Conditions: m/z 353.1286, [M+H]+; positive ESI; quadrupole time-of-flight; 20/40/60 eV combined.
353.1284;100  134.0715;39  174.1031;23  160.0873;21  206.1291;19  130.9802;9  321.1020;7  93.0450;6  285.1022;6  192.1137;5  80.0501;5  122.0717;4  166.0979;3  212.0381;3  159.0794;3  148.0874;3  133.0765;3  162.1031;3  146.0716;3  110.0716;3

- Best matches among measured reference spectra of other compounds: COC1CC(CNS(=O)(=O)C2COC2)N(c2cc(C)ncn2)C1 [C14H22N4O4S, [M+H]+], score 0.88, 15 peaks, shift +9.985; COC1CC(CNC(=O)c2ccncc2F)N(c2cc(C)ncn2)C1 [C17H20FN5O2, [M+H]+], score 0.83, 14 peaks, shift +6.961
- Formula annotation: C15H20N4O4S
- Annotated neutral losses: CH4O (methanol) to 321.1020
- Write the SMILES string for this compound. COC1CC(CNS(=O)(=O)c2ccco2)N(c2cc(C)ncn2)C1
